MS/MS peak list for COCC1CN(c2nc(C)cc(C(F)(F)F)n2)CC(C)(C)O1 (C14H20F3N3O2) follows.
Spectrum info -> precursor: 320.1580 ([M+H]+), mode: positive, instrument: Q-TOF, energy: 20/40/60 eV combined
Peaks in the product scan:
320.1588	100
302.1488	12
288.1334	11
270.1228	7
248.1013	25
246.1221	11
244.1068	41
228.0759	8
216.0754	19
204.0758	6
190.0597	59
161.0337	10
